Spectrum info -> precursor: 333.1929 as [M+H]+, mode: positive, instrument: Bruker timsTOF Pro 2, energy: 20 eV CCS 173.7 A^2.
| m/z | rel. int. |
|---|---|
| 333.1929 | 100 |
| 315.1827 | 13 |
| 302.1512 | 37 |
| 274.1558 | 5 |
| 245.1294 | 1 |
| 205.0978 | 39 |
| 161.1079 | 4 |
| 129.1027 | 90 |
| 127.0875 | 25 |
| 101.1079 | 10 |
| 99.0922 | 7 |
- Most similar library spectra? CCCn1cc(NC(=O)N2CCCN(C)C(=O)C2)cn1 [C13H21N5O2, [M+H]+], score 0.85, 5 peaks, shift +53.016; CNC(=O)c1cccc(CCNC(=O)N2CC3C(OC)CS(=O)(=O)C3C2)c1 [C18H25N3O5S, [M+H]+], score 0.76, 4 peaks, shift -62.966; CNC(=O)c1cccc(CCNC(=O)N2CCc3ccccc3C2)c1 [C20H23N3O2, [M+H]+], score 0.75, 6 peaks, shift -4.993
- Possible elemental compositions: C17H24N4O3 (+2.4 ppm), C16H29ClN2O3 (-3.2 ppm), C12H25ClN8O (+4.9 ppm), C17H24F4N2 (-5.8 ppm), C12H24F4N4O2 (+6.3 ppm); 25 CHNOPSFCl formulas within 10 ppm
- Molecular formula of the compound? C17H24N4O3
- Neutral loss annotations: H2O (water) to 315.1827; CH5N (methylamine) to 302.1512
- From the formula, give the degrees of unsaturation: 8
- Proposed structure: CNC(=O)c1cccc(CCNC(=O)N2CC(=O)N(C)C(C)C2)c1
